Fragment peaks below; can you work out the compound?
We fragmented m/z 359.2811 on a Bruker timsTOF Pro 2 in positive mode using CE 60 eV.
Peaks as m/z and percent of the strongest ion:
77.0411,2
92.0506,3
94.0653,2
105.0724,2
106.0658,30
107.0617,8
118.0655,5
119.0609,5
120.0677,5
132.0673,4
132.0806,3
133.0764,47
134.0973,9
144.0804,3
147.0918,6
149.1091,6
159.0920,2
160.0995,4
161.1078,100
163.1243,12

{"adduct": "[M+H]+", "neutral_mass": "358.2733", "precursor_ion": "C21H35N4O+", "fragments": "163.1243 C10H15N2+; 161.1078 C10H13N2+; 149.1091 C9H13N2+; 147.0918 C9H11N2+; 134.0973 C9H12N+; 133.0764 C8H9N2+; 107.0617 C6H7N2+; 106.0658 C7H8N+", "formula": "C21H34N4O", "rdbe": "7", "groups": "alcohol, secondary amine, tertiary amine, pyridine, pyrrolidine", "smiles": "CC(C)C1N(C)CC12CC(O)C(NCc1ccc(N3CCCC3)nc1)C2"}
